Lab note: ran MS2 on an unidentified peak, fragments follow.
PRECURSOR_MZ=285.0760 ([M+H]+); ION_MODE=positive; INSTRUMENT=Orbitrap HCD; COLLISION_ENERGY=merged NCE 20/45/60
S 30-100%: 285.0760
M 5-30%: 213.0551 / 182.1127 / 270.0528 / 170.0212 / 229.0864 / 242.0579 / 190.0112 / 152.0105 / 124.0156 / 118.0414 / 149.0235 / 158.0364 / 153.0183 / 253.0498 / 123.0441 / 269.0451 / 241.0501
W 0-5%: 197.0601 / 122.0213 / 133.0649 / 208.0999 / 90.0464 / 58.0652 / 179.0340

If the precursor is [M+H]+, then M = 285.0760 - 1.0073 = 284.0687 Da.
Considering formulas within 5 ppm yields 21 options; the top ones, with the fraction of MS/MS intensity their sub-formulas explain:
C7H14FN4O5P +0.5 ppm, 81%
C16H12O5 +0.9 ppm, 84%
C14H14F2O2S +1.6 ppm, 79%
Result: C16H12O5 (+0.9 ppm, RDBE 11). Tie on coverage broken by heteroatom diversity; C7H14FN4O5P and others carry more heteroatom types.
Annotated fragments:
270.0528 C15H10O5+, loss of a methyl radical (CH3)
269.0451 C15H9O5+, loss of CH4
253.0498 C15H9O4+, loss of methanol (CH4O)
242.0579 C14H10O4+, loss of C2H3O
241.0501 C14H9O4+, loss of C2H4O
153.0183 C7H5O4+, loss of C9H8O; flavonoid A-ring RDA ion (1,3A+)
149.0235 C8H5O3+, loss of C8H8O2
118.0414 C8H6O+, loss of C8H7O4
Pieces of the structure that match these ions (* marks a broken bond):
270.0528 *Oc1ccc(-c2coc3cc(O)cc(O)c3c2=O)cc1
269.0451 *Oc1ccc(-c2coc3cc(O)cc(O)c3c2=O)cc1
253.0498 *c1ccc(-c2coc3cc(O)cc(O)c3c2=O)cc1
Here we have biochanin A, C16H12O5, whose SMILES is COc1ccc(-c2coc3cc(O)cc(O)c3c2=O)cc1.
From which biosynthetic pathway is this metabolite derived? Shikimates and Phenylpropanoids / Isoflavonoids / Isoflavones
